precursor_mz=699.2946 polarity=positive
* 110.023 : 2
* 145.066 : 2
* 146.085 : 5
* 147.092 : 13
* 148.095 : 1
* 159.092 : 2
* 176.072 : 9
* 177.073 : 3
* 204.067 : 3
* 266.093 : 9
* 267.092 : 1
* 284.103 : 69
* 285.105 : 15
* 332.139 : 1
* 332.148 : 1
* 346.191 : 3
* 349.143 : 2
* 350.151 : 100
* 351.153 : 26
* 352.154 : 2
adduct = [2M+H]+
neutral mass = 349.1426
formula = C20H19N3O3
fragments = 350.151 C20H20N3O3+; 284.103 C15H14N3O3+; 147.092 C9H11N2+
smiles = Cc1cc2cc(NC(=O)CN3C(=O)C4C5C=CC(C5)C4C3=O)ccc2[nH]1
instrument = Bruker timsTOF Pro 2
collision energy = 20/40/60 eV combined
ccs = 266.2
